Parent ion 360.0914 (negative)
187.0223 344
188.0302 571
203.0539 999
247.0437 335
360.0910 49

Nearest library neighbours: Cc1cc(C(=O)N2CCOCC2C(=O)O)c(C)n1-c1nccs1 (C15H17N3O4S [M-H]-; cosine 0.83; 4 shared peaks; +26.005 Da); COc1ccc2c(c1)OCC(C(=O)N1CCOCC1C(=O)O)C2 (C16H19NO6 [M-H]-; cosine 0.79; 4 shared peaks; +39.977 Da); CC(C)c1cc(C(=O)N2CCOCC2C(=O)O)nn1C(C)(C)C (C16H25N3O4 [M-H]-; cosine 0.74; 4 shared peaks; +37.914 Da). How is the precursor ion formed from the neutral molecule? [M-H]-. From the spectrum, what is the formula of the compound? C18H19NO5S. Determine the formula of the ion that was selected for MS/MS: C18H18NO5S-. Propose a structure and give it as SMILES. COc1ccc(-c2cc(C(=O)N3CCOCC3C(=O)O)sc2C)cc1. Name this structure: 4-[4-(4-methoxyphenyl)-5-methylthiophene-2-carbonyl]morpholine-3-carboxylic acid. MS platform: Bruker timsTOF Pro 2. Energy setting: stepped 20/40/60 eV. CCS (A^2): 194.5.
